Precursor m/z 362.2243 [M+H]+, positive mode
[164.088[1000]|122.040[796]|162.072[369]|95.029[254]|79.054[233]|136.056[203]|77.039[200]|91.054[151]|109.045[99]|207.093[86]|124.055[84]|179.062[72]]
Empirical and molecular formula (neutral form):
C20H28FN3O2
Predicted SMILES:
O=C(NC1CCN(c2ccc(F)cc2)C1)N1CC(COC)(C2CCC2)C1
Name:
3-cyclobutyl-N-[1-(4-fluorophenyl)pyrrolidin-3-yl]-3-(methoxymethyl)azetidine-1-carboxamide
Which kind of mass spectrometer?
Bruker timsTOF Pro 2
Which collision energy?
60 eV
Collision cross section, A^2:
192.7
